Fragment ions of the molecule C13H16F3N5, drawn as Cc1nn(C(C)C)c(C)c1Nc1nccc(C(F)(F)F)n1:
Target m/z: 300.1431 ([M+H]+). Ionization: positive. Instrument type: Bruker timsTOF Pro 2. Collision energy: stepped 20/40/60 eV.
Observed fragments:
95.061  39
144.037  10
147.017  9
164.044  15
176.044  4
190.059  7
201.051  6
214.060  9
217.070  10
241.070  20
258.097  95
300.144  100
